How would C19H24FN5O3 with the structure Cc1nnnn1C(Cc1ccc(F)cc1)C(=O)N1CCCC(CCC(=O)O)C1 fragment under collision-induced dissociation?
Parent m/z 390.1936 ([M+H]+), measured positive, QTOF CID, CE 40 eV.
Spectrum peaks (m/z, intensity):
95.0856 0.18
96.0811 0.62
123.0810 0.11
138.0920 0.31
140.0706 0.10
140.1074 1.00
156.1020 0.24
162.0593 0.11
166.0874 0.14
177.0829 0.14
253.1422 0.13
278.1558 0.21
